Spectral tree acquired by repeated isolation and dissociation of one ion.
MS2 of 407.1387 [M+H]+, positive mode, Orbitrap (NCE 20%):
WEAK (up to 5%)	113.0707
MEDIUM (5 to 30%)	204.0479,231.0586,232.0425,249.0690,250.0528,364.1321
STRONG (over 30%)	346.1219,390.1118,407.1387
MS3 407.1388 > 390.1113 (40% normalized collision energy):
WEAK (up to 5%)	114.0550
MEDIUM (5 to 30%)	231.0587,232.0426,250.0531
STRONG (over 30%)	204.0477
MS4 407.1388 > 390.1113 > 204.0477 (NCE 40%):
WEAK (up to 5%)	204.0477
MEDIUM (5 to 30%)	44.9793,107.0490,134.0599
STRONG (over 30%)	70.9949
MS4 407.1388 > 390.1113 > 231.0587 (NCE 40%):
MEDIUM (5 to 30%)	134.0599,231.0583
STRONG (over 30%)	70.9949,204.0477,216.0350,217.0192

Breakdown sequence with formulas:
C18H23N4O5S+ -(H3N)-> C18H20N3O5S+ -(C7H10N2O4)-> C11H10NOS+
C18H23N4O5S+ -(H3N)-> C18H20N3O5S+ -(C6H9NO4)-> C12H11N2OS+
Question: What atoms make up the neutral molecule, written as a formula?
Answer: C18H22N4O5S
Question: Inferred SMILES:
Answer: COc1ccccc1-c1nc(CC(=O)NC(CCCNC(N)=O)C(=O)O)cs1
